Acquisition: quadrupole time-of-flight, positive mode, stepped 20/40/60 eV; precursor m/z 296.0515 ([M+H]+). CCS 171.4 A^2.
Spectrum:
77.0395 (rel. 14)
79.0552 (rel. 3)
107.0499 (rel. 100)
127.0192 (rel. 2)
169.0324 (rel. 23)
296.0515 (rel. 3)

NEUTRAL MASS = 295.0434
PRECURSOR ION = C14H15ClNO2S+
FRAGMENTS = 169.0324 C8H9O2S+, 77.0395 C6H5+
FORMULA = C14H14ClNO2S
RDBE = 8
GROUPS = aniline nitrogen; benzene ring; aryl chloride
SMILES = c1cc(CNc2ccccc2Cl)ccc1S(C)(=O)=O
NAME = 2-chloro-N-[(4-methanesulfonylphenyl)methyl]aniline
